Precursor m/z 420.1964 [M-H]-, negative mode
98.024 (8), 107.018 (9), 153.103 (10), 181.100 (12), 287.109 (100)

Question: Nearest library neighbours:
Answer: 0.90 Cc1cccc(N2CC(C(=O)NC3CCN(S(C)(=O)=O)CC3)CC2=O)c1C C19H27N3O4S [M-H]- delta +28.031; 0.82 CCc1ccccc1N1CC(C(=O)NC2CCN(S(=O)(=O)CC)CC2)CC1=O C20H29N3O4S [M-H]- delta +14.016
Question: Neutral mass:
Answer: 421.2035
Question: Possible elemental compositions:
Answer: C21H31N3O4S (+0.4 ppm), C14H31N9O2S2 (-1.3 ppm), C19H33FNO6P (+1.7 ppm), C24H30F3NS (-3.4 ppm); 103 CHNOPSFCl formulas within 10 ppm
Question: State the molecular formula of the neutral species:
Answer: C21H31N3O4S
Question: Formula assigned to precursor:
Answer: C21H30N3O4S-
Question: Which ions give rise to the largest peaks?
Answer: 181.100 C9H13N2O2-; 153.103 C8H13N2O-; 107.018 C3H7O2S-; 98.024 C4H4NO2-
Question: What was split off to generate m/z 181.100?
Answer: C12H17NO2S
Question: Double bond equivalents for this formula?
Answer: 8
Question: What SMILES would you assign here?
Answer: CCCS(=O)(=O)N1CCC(NC(=O)C2CC(=O)N(c3ccccc3CC)C2)CC1
Question: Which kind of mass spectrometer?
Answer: Bruker timsTOF Pro 2
Question: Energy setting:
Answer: stepped 20/40/60 eV
Question: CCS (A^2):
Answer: 202.6
